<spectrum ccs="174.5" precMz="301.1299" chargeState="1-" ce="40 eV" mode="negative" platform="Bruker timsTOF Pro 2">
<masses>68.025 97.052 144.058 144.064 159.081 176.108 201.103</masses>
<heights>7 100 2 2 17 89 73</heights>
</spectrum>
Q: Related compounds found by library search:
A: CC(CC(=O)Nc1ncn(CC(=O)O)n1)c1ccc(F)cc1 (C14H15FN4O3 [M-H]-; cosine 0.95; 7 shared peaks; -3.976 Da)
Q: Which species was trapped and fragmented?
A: [M-H]-
Q: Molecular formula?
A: C15H18N4O3
Q: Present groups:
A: carboxylic acid, amide, benzene ring
Q: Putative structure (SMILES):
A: CC(C)(CC(=O)Nc1ncn(CC(=O)O)n1)c1ccccc1
